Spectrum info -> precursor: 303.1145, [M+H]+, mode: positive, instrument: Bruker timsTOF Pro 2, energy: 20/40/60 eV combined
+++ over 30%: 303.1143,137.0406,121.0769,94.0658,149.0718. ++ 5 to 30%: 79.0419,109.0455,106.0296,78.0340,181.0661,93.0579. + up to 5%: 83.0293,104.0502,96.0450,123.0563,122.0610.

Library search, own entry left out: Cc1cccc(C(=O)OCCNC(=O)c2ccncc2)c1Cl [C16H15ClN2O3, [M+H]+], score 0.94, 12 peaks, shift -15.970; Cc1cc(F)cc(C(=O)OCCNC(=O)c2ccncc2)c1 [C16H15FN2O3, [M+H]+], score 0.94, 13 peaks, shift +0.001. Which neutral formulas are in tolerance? C10H23ClN2O4S (+1.7 ppm), C16H15FN2O3 (+1.8 ppm), C10H20ClFN2O5 (+9.1 ppm); 51 CHNOPSFCl formulas within 10 ppm. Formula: C16H15FN2O3. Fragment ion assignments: 137.0406 C8H6FO+; 109.0455 C7H6F+; 79.0419 C5H5N+. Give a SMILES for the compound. Cc1cccc(C(=O)OCCNC(=O)c2ccncc2)c1F. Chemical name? 2-[(pyridin-4-yl)formamido]ethyl 2-fluoro-3-methylbenzoate.
